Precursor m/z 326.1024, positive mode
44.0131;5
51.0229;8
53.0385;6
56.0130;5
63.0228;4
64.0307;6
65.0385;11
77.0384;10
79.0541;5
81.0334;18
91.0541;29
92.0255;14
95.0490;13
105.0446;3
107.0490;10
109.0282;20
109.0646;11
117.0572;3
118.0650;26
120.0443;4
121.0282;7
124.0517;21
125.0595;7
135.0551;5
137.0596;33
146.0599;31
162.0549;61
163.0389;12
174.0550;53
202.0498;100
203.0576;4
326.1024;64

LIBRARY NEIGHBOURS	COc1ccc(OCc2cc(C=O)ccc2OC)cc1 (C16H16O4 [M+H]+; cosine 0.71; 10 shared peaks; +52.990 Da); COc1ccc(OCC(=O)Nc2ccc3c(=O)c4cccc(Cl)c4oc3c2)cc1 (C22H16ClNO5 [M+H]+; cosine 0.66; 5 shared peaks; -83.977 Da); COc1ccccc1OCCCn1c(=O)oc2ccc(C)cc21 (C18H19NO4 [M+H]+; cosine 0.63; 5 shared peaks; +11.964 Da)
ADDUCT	[M+H]+
CANDIDATE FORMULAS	C18H15NO5 (+0.3 ppm), C11H21ClN3O4P (-2.1 ppm), C11H12F5N5O (-3.3 ppm), C11H13ClFN9 (-4.7 ppm); 30 CHNOPSFCl formulas within 5 ppm
FORMULA	C18H15NO5
SMILES	COc1ccc(OCC(=O)Nc2cc(=O)oc3ccccc23)cc1
NAME	2-(4-methoxyphenoxy)-N-(2-oxo-2H-chromen-4-yl)acetamide
INSTRUMENT	Orbitrap ID-X, MSn scans merged into one pseudo-MS2
COLLISION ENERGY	stepped or merged NCE 20/30/40/60
